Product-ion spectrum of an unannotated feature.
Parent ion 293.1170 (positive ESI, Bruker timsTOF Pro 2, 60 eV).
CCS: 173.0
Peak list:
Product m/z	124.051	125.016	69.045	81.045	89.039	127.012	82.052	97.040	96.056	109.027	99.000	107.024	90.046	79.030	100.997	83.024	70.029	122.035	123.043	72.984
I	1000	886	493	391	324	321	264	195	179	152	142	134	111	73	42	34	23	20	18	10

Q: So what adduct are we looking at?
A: [M+H]+
Q: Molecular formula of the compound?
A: C14H17ClN4O
Q: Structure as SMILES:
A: CCN(Cc1cccc(Cl)c1)C(=O)Nc1cnn(C)c1
